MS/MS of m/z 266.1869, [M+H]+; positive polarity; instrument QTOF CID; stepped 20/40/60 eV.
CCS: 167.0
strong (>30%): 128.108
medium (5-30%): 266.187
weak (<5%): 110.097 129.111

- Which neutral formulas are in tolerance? C7H23N9S (-0.3 ppm), C11H24FN3O3 (-2.1 ppm), C14H23N3O2 (+2.2 ppm), C12H28NO3P (-4.0 ppm), C13H28ClNO2 (-4.7 ppm); 7 CHNOPSFCl formulas within 10 ppm
- Suggest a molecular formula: C14H23N3O2
- Compound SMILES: OCC1CCCN(Cc2nc(C3CCCC3)no2)C1
- Proper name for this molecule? {1-[(3-cyclopentyl-1,2,4-oxadiazol-5-yl)methyl]piperidin-3-yl}methanol
